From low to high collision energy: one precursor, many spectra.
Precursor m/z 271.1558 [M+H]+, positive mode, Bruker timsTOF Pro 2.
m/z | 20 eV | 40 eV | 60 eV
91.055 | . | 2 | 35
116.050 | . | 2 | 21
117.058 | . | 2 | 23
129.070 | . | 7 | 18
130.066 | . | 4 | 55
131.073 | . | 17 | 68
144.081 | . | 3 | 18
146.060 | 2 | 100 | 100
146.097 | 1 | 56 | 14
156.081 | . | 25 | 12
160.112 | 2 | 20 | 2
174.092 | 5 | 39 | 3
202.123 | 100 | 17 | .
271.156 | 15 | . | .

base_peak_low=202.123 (C13H16NO+); base_peak_high=146.060 (C9H8NO+)
1. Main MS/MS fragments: 202.123 C13H16NO+; 174.092 C11H12NO+; 160.112 C11H14N+; 156.081 C11H10N+; 146.097 C10H12N+; 146.060 C9H8NO+; 144.081 C10H10N+; 131.073 C9H9N+
2. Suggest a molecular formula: C15H18N4O
3. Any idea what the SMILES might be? c1cc(C)cc2c1N(C(=O)CCn1cncn1)CCC2
